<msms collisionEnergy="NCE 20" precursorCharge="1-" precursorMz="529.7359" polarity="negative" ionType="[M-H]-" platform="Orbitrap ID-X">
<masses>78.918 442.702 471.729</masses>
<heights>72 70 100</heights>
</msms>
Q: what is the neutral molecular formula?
C11H9Br4N3O2
Annotated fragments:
471.729 C9H6Br4N3-, 442.702 C8H3Br4N2-, 78.918 Br-
Motif-indicating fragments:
78.918 = bromide
Identify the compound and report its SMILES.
CN(C)c1nc2c(Br)c(Br)c(Br)c(Br)c2n1CC(=O)O
Structure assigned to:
TMCB
